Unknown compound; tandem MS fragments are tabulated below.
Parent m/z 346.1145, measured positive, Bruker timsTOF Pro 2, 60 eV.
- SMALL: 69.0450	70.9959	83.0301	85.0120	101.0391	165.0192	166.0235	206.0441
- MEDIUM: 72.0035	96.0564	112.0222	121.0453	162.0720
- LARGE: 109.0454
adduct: [M+H]+
formula: C16H16FN5OS
smiles: Cc1nc(Cc2ccc(F)cc2)sc1C(=O)NCc1ncn(C)n1
